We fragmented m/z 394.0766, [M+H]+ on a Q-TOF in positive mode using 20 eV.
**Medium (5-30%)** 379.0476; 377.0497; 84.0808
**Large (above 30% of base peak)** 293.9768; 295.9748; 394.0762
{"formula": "C17H20BrN3O3", "smiles": "NC1CCN(C(=O)c2ccc(OCc3cc(C)no3)c(Br)c2)CC1"}
